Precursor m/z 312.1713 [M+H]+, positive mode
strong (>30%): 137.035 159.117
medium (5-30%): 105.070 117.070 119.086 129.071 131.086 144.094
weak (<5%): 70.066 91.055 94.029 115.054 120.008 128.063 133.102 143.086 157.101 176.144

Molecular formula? C18H21N3O2
Major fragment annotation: 159.117 C12H15+, 144.094 C11H12+, 137.035 C6H5N2O2+
Canonical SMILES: Cc1ccc(C2CCCN2C(=O)c2cc(C(N)=O)c[nH]2)cc1C
Substance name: 5-[2-(3,4-dimethylphenyl)pyrrolidine-1-carbonyl]-1H-pyrrole-3-carboxamide
MS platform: Bruker timsTOF Pro 2
Which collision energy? 40 eV
CCS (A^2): 178.5
